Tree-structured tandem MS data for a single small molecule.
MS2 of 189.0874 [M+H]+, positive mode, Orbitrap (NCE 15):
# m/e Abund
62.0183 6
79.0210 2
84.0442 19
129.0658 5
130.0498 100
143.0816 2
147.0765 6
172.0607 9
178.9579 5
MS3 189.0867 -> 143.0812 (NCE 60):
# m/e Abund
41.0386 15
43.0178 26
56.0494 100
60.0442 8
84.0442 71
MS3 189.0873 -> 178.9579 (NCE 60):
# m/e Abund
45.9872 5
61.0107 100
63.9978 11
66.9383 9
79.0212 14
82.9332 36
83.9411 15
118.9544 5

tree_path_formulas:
C7H13N2O4+ -(CH2O2)-> C6H11N2O2+
Question: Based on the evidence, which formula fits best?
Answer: C7H12N2O4
Question: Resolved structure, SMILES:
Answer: CC(=O)NC(CCC(N)=O)C(=O)O
Question: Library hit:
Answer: N-Acetyl-L-glutamine
